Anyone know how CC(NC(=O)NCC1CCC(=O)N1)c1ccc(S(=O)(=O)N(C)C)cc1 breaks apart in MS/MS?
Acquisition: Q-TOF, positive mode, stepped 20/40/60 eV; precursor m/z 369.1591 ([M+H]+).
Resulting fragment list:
70.0656,61;92.0165,36;98.0605,594;103.0547,56;115.0870,1000
118.0654,34;120.0808,34;132.0809,46;133.0889,111;141.0665,314
146.0966,45;148.1126,886;158.0929,618;212.0748,205;324.1018,233
369.1602,438
